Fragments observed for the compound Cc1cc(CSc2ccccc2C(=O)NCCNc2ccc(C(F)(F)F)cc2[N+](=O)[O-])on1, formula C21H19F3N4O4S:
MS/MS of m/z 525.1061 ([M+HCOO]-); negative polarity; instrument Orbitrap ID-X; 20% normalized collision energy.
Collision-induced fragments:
150.0018 145 C7H4NOS-
189.0278 587
200.0198 96
201.0277 999
210.0279 86 C9H3F3N3-
212.0436 187 C9H5F3N3-
213.0276 191
230.0540 103
248.0644 183
348.0406 184
382.0462 560
479.0983 951 C21H18F3N4O4S-
